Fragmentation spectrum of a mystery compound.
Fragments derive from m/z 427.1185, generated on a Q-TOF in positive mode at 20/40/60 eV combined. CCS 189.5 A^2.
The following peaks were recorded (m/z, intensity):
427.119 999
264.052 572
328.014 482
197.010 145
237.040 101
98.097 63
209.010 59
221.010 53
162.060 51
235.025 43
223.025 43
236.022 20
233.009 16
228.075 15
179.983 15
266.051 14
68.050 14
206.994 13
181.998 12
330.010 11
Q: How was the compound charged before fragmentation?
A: [M+H]+
Q: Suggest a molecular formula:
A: C16H22ClF3N4O2S
Q: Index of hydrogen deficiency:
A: 6
Q: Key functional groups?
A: aniline nitrogen, sulfonamide, pyridine, piperazine, trifluoromethyl, aryl chloride
Q: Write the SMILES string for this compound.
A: C1CCCN(S(=O)(=O)N2CCN(c3ncc(C(F)(F)F)cc3Cl)CC2)CC1
Q: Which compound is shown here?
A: 1-({4-[3-chloro-5-(trifluoromethyl)pyridin-2-yl]piperazin-1-yl}sulfonyl)azepane
